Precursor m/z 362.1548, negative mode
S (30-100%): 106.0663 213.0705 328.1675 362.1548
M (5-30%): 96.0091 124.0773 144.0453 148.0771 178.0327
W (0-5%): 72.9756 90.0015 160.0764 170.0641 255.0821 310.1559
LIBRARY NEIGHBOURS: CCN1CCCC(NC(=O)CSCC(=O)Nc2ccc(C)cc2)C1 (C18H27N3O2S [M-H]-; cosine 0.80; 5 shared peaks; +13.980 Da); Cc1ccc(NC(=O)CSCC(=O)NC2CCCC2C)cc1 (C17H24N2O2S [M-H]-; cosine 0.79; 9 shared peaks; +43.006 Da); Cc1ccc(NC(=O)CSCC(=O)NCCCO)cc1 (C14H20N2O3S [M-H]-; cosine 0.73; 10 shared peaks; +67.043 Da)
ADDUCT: [M-H]-
CANDIDATE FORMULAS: C18H22F5NO (-0.2 ppm), C18H25N3O3S (+1.1 ppm), C18H23ClFN5 (-1.4 ppm), C14H24F2N5O2P (-4.1 ppm), C12H25ClF3N5O2 (-7.7 ppm); 66 CHNOPSFCl formulas within 10 ppm
FORMULA: C18H25N3O3S
PRECURSOR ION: C18H24N3O3S-
SMILES: C(SCC(=O)NC1CCCC(C(N)=O)C1)C(=O)Nc1ccc(C)cc1
INSTRUMENT: Bruker timsTOF Pro 2
COLLISION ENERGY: stepped 20/40/60 eV
CCS: 185.0
